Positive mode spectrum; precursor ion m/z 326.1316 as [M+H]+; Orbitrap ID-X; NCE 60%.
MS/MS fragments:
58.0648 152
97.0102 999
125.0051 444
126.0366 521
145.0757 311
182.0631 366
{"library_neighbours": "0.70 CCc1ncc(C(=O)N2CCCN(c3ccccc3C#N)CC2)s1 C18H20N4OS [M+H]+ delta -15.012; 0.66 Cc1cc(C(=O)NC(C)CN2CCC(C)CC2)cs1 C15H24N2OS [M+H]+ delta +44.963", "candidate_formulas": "C10H20F5N3OS (-1.2 ppm), C18H19N3OS (-1.7 ppm), C10H21ClFN7S (-2.6 ppm); 22 CHNOPSFCl formulas within 5 ppm", "formula": "C18H19N3OS", "precursor_ion": "C18H20N3OS+", "fragments": "126.0366 C6H8NS+, 125.0051 C6H5OS+, 97.0102 C5H5S+", "groups": "amide, benzene ring, thiophene, imidazole", "smiles": "O=C(Cc1cccs1)NCCCn1ccnc1-c1ccccc1"}
